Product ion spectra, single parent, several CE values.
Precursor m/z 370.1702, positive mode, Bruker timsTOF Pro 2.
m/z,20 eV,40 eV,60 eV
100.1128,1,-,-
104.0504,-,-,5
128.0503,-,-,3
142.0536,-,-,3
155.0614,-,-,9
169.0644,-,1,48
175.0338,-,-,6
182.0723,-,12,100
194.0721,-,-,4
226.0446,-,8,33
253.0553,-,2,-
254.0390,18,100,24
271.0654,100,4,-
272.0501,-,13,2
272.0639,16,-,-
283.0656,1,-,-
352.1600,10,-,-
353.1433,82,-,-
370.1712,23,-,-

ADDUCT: [M+H]+
FRAGMENTS: 353.1433 C19H21N4OS+; 352.1600 C19H22N5S+; 271.0654 C13H11N4OS+; 254.0390 C13H8N3OS+; 226.0446 C12H8N3S+
FORMULA: C19H23N5OS
SMILES: C(C)C(N)(CC)CNC(=O)c1csc(-c2cnn(-c3ccccc3)c2)n1
